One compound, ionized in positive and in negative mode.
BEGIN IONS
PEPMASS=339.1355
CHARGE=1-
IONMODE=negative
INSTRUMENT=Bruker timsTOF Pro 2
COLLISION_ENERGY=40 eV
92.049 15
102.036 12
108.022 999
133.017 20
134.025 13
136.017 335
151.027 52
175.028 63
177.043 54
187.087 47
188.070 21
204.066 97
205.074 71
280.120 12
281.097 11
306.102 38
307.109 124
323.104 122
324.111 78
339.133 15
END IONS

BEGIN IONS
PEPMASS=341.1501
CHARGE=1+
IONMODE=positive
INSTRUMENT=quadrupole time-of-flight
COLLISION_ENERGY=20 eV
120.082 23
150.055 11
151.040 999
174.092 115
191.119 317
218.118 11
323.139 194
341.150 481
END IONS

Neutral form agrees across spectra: 340.1428 from 339.1355 as [M-H]-, 340.1428 from 341.1501 as [M+H]+.
1. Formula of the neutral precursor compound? C19H20N2O4
2. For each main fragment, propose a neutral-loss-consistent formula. from the [M+H]+ precursor, 323.139 C19H19N2O3+, 191.119 C11H15N2O+, 174.092 C11H12NO+, 151.040 C8H7O3+
3. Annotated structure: O=C1C(NC(=O)c2cccc(OC)c2O)CC(C)N1c1ccccc1
